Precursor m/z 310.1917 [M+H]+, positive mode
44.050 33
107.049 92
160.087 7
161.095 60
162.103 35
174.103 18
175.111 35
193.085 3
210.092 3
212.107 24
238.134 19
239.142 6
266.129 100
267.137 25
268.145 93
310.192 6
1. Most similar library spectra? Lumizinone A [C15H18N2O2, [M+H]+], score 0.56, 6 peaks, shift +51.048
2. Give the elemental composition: C19H23N3O
3. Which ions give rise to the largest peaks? 268.145 C16H18N3O+; 266.129 C16H16N3O+; 107.049 C7H7O+
4. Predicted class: Diphenylmethanes
5. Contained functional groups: aniline nitrogen, guanidine, benzene ring
6. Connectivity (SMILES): CC(C)Oc1ccc(Cc2ccc(NC3=NCCN3)cc2)cc1
7. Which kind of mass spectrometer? Orbitrap ID-X
8. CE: 60% (normalized)
